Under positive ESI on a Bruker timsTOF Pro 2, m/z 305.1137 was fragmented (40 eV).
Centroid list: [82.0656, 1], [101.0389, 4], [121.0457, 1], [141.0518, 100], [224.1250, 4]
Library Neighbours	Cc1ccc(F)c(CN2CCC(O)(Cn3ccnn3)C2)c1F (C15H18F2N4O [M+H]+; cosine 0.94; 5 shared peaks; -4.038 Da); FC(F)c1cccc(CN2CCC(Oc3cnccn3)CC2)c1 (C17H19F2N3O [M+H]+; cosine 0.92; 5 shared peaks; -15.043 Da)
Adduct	[M+H]+
Formula	C13H18F2N2O2S
Rdbe	5
Smiles	C1CN(Cc2c(F)ccc(C)c2F)CCC1S(N)(=O)=O
